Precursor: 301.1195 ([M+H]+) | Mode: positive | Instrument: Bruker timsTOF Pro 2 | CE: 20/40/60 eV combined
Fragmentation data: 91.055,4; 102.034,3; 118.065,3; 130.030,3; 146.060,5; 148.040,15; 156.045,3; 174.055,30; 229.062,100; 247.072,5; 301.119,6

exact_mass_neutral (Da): 300.1110
Identify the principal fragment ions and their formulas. 247.072 C12H11N2O4+; 229.062 C12H9N2O3+; 148.040 C8H6NO2+; 91.055 C7H7+
Which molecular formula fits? C16H16N2O4
How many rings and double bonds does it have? 10
Substructures: ester, benzene ring, pyrazole
Top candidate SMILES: O=C(OCC1CC1)c1cc(-c2ccc3c(c2)OCCO3)n[nH]1
